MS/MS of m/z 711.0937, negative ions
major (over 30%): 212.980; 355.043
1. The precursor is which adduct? [2M-H]-
2. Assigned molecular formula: C14H16N2O5S2
3. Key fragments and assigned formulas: 355.043 C14H15N2O5S2-; 212.980 C7H5N2O2S2-
4. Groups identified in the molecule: carboxylic acid; sulfonamide; pyridine; thiophene
5. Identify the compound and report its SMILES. O=C(O)C1(CNS(=O)(=O)c2cnc3ccsc3c2)CCOCC1
6. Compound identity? 4-({thieno[3,2-b]pyridine-6-sulfonamido}methyl)oxane-4-carboxylic acid
7. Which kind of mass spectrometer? Bruker timsTOF Pro 2
8. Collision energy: stepped 20/40/60 eV
9. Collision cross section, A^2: 237.8
